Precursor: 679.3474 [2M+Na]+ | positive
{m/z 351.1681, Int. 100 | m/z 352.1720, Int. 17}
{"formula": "C19H24N2O3", "fragments": "351.1681 C19H24N2NaO3+", "instrument": "Bruker timsTOF Pro 2", "collision_energy": "stepped 20/40/60 eV", "ccs": "255.1"}
